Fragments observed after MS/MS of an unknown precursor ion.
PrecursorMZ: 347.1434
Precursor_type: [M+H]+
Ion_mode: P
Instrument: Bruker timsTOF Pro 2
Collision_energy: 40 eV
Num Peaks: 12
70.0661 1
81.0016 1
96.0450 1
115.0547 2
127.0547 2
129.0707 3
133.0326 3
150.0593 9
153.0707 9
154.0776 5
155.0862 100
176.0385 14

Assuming [M+H]+, subtracting the adduct gives 347.1434 - 1.0073 = 346.1361 Da for the neutral.
Of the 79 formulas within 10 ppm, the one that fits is C18H22N2O3S (+2.9 ppm, RDBE 9).
Working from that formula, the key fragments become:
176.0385 C6H10NO3S+, loss of C12H13N
155.0862 C12H11+, loss of C6H12N2O3S
154.0776 C12H10+, loss of C6H13N2O3S
153.0707 C12H9+, loss of C6H14N2O3S
150.0593 C5H12NO2S+, loss of C13H11NO
Observed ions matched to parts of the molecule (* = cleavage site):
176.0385 *C(=O)N1CCC(S(C)(=O)=O)C1
155.0862 *C(C)c1ccc2ccccc2c1
154.0776 *C(C)c1ccc2ccccc2c1
153.0707 *C(C)c1ccc2ccccc2c1
What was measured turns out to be c1(C(C)NC(=O)N2CCC(S(C)(=O)=O)C2)ccc2ccccc2c1, i.e. C18H22N2O3S.
